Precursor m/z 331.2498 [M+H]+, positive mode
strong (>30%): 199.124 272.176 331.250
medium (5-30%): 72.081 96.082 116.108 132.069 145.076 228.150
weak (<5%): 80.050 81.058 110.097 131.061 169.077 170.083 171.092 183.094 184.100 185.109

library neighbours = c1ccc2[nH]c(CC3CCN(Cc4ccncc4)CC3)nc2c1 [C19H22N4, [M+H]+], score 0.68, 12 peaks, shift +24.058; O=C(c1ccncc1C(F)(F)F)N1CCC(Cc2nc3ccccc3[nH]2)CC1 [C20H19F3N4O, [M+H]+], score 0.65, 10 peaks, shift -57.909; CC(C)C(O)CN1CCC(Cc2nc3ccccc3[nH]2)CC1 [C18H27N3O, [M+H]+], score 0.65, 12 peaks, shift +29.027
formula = C19H30N4O
groups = alcohol; tertiary amine; benzene ring; piperidine; imidazole
smiles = CCN(C)CC(O)CN1CCC(Cc2nc3ccccc3[nH]2)CC1
instrument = Bruker timsTOF Pro 2
collision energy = 20/40/60 eV combined
ccs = 250.1
